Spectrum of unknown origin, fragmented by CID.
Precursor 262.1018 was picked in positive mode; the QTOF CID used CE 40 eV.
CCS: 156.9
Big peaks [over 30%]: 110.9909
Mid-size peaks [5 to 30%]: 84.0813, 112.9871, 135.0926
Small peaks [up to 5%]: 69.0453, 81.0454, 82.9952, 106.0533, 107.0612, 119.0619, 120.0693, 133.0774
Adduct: [M+H]+. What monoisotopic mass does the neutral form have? 261.0936. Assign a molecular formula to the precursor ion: C13H16N3OS+. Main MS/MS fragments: 135.0926 C8H11N2+, 110.9909 C5H3OS+, 107.0612 C6H7N2+, 84.0813 C5H10N+. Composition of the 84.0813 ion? C5H10N+. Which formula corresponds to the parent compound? C13H15N3OS. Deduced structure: O=C(c1cccs1)N1CCCCC1c1ncc[nH]1.
